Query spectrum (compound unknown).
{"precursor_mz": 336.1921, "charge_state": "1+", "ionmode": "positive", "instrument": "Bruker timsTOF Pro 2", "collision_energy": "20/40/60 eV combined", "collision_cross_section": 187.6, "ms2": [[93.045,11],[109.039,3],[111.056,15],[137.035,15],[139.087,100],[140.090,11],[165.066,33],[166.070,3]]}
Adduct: [M+H]+
Neutral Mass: 335.1845
Formula: C17H25N3O4
Groups: urea; pyridine
Smiles: CCn1cccc(NC(=O)NC2CCOC3(CCOCC3)C2)c1=O
